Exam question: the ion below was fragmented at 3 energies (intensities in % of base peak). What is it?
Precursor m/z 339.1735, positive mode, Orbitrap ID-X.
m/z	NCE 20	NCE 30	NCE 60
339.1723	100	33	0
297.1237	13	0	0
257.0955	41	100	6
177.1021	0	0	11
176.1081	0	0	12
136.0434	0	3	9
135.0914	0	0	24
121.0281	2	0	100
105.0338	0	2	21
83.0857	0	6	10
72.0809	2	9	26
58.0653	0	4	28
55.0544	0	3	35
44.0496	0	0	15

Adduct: [M+H]+
Formula: C17H26N2O3S
Smiles: C1CCCCC1NC(=O)c1ccc(S(=O)(=O)N(CC)CC)cc1
